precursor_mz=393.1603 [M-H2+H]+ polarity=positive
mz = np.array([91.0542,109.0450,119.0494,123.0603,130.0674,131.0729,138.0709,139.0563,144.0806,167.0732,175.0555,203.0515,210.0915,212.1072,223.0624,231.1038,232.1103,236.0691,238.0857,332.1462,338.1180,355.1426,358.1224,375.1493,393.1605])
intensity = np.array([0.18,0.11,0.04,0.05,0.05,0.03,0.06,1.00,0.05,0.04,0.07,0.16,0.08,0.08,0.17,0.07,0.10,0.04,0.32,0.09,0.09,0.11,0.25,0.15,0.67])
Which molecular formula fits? C23H23FN2O3
Formula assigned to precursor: C23H22FN2O3+
Write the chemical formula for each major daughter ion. 375.1493 C23H20FN2O2+; 358.1224 C23H17FNO2+; 355.1426 C23H19N2O2+; 238.0857 C15H12NO2+; 223.0624 C14H9NO2+; 203.0515 C12H8FO2+; 139.0563 C8H8FO+; 91.0542 C7H7+
Canonical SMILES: CC1Cc2ccccc2N1Cc1ccoc1C(=O)NCc1ccc(F)c(CO)c1
Instrument: Bruker timsTOF Pro 2
Which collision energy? 20/40/60 eV combined
CCS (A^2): 180.7
